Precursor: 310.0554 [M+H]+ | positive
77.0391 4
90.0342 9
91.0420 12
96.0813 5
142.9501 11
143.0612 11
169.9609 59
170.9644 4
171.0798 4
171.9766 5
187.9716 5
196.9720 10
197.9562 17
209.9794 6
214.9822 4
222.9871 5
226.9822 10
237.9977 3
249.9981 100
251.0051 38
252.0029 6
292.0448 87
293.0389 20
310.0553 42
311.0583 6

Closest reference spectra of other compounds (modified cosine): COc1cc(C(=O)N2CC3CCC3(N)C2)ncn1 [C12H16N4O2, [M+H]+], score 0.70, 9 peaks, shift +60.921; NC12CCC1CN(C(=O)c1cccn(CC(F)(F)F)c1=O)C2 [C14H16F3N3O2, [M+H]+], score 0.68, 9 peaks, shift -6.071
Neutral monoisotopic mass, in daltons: 309.0477
Identify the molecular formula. C13H16BrN3O
Q: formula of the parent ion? C13H17BrN3O+
Which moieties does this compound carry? amide, primary amine, pyridine, pyrrolidine, aryl bromide
What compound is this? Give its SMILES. Cc1ccc(Br)c(C(=O)N2CC3CCC3(N)C2)n1
MS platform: Bruker timsTOF Pro 2
CE: 20/40/60 eV combined
CCS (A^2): 158.6
